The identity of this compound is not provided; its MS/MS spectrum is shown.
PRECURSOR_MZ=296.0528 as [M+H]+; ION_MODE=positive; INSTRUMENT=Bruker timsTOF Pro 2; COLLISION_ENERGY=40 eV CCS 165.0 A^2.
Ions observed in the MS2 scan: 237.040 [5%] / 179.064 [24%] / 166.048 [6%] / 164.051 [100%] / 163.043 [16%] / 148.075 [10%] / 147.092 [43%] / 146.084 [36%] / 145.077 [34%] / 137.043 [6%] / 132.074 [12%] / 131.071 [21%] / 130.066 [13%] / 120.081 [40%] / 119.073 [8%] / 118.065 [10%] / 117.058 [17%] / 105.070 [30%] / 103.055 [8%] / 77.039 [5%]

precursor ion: C12H14N3O2S2+
diagnostic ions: 77.039 = phenyl
formula: C12H13N3O2S2
rdbe: 8
name: 2-({5-[(2,6-dimethylphenyl)amino]-1,3,4-thiadiazol-2-yl}sulfanyl)acetic acid
smiles: Cc1cccc(C)c1Nc1nnc(SCC(=O)O)s1
